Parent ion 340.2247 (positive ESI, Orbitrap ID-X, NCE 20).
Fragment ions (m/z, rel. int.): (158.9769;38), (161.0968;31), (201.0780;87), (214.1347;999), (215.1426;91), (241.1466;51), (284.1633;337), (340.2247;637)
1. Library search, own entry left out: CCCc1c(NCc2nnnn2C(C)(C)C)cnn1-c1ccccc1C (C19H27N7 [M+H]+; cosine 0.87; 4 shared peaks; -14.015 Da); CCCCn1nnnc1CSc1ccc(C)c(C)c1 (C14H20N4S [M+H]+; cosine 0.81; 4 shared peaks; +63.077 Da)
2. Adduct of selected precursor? [M+H]+
3. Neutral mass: 339.2171
4. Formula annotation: C18H25N7
5. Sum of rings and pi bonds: 10
6. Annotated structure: Cc1ccc(C)c(-n2ncc(NCc3nnnn3C(C)(C)C)c2C)c1
